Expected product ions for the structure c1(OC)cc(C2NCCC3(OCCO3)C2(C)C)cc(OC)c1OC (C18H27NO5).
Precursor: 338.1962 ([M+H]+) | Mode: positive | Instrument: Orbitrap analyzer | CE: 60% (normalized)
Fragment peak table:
- 43.0177   6 C2H3O+
- 87.0437   100 C4H7O2+
- 148.0518   3 C9H8O2+
- 162.0550   2 C9H8NO2+
- 177.0786   4 C10H11NO2+
- 181.0860   24 C10H13O3+
